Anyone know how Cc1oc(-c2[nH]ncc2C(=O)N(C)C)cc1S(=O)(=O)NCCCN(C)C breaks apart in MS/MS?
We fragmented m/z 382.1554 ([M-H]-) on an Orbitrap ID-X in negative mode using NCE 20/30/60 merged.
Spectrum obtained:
63.9617, 39
64.9695, 63
138.0662, 6
161.0581, 17
165.0691, 51
172.0266, 16
176.0816, 10
216.0764, 92
218.0920, 21
276.1812, 10
318.1918, 6
382.1533, 100
